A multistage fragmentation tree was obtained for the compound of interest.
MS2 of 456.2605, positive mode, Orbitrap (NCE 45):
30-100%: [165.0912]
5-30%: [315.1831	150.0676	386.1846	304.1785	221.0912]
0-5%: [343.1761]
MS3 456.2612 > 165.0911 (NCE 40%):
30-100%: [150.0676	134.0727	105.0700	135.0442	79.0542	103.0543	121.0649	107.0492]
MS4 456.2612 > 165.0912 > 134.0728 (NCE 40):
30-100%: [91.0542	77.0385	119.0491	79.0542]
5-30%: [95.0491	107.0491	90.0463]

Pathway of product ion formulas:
C24H34N5O4+ -(C14H21N5O2)-> C10H13O2+ -(CH3O)-> C9H10O+
- Which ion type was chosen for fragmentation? [M]+
- Which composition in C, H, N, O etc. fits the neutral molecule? C24H34N5O4+
- Structure, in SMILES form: COc1ccc(CC[N+]2=C3N=C4C(C(=O)N(CCC(C)C)C(=O)N4C)N3CCC2)cc1OC
